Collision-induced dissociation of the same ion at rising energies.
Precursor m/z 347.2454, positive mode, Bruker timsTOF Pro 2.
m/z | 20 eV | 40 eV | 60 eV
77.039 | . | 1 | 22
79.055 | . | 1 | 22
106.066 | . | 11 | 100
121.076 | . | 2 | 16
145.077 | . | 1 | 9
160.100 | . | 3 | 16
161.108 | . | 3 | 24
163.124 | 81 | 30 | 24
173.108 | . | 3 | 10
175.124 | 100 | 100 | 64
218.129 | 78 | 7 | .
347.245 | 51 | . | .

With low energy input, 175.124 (C11H15N2+) is the prominent product ion; with high energy input, 106.066 (C7H8N+) is.
adduct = [M+H]+
fragments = 218.129 C12H16N3O+; 175.124 C11H15N2+; 173.108 C11H13N2+; 163.124 C10H15N2+; 161.108 C10H13N2+; 160.100 C10H12N2+; 121.076 C7H9N2+; 106.066 C7H8N+
formula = C19H30N4O2
smiles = C(NC(=O)NCC1(COC)CCC1)c1ccc(C)nc1N1CCCC1
